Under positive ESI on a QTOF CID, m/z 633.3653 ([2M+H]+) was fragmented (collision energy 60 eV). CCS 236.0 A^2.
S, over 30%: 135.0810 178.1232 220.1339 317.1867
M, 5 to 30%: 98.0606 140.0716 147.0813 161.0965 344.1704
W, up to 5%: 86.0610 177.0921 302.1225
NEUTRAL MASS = 316.1787
FORMULA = C18H24N2O3
SMILES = COc1ccc2c(c1)N(C(=O)CC1CCCC(=O)N1)CCCC2
